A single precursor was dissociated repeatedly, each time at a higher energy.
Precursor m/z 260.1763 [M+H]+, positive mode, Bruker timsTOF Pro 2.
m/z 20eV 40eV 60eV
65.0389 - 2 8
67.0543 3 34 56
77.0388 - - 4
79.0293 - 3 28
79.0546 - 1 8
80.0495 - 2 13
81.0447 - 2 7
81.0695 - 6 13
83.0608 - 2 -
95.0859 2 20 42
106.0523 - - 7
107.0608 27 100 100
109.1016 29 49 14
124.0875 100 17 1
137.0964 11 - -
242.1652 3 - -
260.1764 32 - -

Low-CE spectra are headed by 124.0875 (C6H10N3+); high-CE spectra are headed by 107.0608 (C6H7N2+).
{"formula": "C15H21N3O", "smiles": "CC(NC(=O)CC1CC2CCC1C2)c1cnccn1"}
